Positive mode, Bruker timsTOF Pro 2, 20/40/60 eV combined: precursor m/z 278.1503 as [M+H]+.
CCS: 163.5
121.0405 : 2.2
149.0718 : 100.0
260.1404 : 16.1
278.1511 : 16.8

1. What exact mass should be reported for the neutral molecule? 277.1426
2. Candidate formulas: C14H19N3O3 (+1.4 ppm), C12H21F2N3S (+2.2 ppm), C12H16FN7 (-7.6 ppm); 11 CHNOPSFCl formulas within 10 ppm
3. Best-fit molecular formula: C14H19N3O3
4. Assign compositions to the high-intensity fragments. 260.1404 C14H18N3O2+, 149.0718 C8H9N2O+
5. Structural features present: carboxylic acid, amide, pyrazole
6. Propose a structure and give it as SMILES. O=C(NC1CCC(C(=O)O)C1)c1n[nH]c2c1CCCC2
7. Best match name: 3-(4,5,6,7-tetrahydro-1H-indazole-3-amido)cyclopentane-1-carboxylic acid
